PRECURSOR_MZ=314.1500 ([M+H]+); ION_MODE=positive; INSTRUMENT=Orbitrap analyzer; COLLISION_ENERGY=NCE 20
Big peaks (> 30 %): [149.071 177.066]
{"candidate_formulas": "C17H19N3O3 (+0.3 ppm), C14H23ClF3NO (+2.2 ppm), C11H25Cl2N5O (-2.8 ppm), C11H20N7O2P (+3.6 ppm); 17 CHNOPSFCl formulas within 5 ppm", "formula": "C17H19N3O3", "smiles": "N(C(=O)Cn1nc(C2CC2)ccc1=O)c1ccc(OC)cc1C"}
